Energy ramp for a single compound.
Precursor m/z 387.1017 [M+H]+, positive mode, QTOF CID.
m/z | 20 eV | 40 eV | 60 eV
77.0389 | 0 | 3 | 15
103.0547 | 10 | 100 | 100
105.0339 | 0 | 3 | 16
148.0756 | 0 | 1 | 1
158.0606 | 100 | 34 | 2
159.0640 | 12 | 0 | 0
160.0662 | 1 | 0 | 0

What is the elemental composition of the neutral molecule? C19H18N2O5S. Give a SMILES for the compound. CN(C)S(=O)(=O)c1ccc(C(=O)OCc2ncc(-c3ccccc3)o2)cc1.
